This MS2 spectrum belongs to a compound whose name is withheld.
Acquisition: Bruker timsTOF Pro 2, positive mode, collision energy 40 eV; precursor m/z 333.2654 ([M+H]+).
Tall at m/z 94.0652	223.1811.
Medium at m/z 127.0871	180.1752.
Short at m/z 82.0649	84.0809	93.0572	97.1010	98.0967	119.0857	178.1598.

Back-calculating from [M+H]+, 333.2654 - 1.0073 yields a neutral mass of 332.2581 Da.
Elemental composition C19H32N4O (+1.5 ppm, RDBE 6), picked from 9 formulas within 10 ppm.
Interpretation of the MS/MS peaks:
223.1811 C13H23N2O+, loss of C6H10N2
180.1752 C12H22N+, loss of C7H11N3O
127.0871 C6H11N2O+, loss of C13H22N2
98.0967 C6H12N+, loss of C13H21N3O
97.1010 C7H13+, loss of C12H20N4O
94.0652 C6H8N+, loss of C13H25N3O
Spectrum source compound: Cn1cccc1CNC(=O)NC1CCN(CC2CCCCC2)CC1, C19H32N4O.
